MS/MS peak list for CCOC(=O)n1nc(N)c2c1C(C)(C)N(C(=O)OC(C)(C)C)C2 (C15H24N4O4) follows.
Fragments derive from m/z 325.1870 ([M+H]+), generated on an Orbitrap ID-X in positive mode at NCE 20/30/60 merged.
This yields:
**intense (above 30% of base peak)** 269.124 [C11H17N4O4+] / 96.055 [C4H6N3+] / 197.103 [C8H13N4O2+] / 124.086 [C6H10N3+]
**moderate (5-30%)** 58.065 [C3H8N+] / 241.093 [C9H13N4O4+] / 325.187 [C15H25N4O4+] / 153.113 [C7H13N4+] / 225.134 [C10H17N4O2+] / 136.087 [C7H10N3+]
**faint (below 5%)** 181.145 [C9H17N4+] / 151.097 [C7H11N4+]
